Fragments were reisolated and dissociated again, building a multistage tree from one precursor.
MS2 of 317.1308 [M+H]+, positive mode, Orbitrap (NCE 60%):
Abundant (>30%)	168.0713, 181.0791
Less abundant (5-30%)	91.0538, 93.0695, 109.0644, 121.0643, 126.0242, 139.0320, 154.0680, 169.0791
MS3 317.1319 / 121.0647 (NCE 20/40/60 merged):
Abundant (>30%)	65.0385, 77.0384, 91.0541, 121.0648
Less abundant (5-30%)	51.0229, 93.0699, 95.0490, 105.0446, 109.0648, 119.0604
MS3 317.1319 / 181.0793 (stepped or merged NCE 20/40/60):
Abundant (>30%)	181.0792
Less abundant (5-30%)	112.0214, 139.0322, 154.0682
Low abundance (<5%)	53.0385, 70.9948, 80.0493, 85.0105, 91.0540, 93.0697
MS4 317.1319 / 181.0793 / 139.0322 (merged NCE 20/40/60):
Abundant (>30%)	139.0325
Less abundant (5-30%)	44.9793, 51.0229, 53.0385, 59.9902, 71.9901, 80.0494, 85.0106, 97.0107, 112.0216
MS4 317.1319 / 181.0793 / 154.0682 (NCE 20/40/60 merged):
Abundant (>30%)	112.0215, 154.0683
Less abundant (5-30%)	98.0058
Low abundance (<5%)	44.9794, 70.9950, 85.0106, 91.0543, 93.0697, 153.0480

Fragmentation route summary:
C17H21N2O2S+, minus C9H12N2OS gives C8H9O+
C17H21N2O2S+, minus C8H8O2 gives C9H13N2S+, minus C3H6 gives C6H7N2S+
C17H21N2O2S+, minus C8H8O2 gives C9H13N2S+, minus CHN gives C8H12NS+
Neutral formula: C17H20N2O2S. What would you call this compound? 2-(3-methylphenoxy)-N-(5-methyl-4,5,6,7-tetrahydro-1,3-benzothiazol-2-yl)acetamide. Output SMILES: Cc1cccc(OCC(=O)Nc2nc3c(s2)CCC(C)C3)c1.
